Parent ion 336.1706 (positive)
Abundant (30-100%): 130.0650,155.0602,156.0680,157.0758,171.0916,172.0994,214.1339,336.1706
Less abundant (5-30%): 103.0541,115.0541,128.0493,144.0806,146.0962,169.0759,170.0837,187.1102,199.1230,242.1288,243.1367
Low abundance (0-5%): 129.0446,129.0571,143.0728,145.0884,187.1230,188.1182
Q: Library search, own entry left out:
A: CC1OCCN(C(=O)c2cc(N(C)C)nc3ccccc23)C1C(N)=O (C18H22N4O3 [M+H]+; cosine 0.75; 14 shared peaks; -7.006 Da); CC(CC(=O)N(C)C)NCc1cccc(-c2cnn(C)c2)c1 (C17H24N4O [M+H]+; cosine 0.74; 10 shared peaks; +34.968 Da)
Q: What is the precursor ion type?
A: [M+H]+
Q: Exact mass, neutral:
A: 335.1634
Q: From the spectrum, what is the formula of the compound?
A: C20H21N3O2
Q: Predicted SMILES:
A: Cc1c(C=NNC(=O)C(C)Oc2ccccc2)c2ccccc2n1C
Q: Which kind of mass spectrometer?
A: Orbitrap ID-X, MSn scans merged into one pseudo-MS2
Q: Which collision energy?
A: merged NCE 20/30/40/60
